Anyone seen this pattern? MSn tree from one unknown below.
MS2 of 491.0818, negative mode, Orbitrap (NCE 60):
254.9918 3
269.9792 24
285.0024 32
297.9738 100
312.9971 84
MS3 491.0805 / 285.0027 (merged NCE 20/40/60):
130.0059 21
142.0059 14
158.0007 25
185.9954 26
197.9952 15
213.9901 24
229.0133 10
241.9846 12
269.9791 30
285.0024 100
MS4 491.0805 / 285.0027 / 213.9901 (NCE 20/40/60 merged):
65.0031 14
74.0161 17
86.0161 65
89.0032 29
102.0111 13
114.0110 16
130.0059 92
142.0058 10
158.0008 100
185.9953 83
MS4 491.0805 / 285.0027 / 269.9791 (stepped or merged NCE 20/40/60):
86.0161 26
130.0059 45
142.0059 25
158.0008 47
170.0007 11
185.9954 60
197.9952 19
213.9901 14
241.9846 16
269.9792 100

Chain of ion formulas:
C22H19O13-, minus C8H14O6 gives C14H5O7-, minus CH3 gives C13H2O7-
- Precursor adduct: [M-H]-
- So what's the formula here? C22H20O13
- State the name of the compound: 3,3'-Di-O-Methylellagic Acid 4'-Glucoside
- Propose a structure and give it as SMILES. COc1c(O)cc2c(=O)oc3c(OC)c(OC4OC(CO)C(O)C(O)C4O)cc4c(=O)oc1c2c34
